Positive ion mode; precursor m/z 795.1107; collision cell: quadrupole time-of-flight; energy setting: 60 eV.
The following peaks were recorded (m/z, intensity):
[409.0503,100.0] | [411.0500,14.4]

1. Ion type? [2M+Na]+
2. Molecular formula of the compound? C18H15ClN4O2S
3. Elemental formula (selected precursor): C36H30Cl2N8NaO4S2+
